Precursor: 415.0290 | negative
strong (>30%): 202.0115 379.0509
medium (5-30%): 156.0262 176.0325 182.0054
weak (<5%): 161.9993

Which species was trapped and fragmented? [M+Cl]-
Which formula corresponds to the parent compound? C15H10F6N2O3
Detected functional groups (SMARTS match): phenol, urea, benzene ring, trifluoromethyl
What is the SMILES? O=C(Nc1cc(C(F)(F)F)ccc1O)Nc1cc(C(F)(F)F)ccc1O
Which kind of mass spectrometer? Orbitrap ID-X
Collision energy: NCE 15/20/60 merged
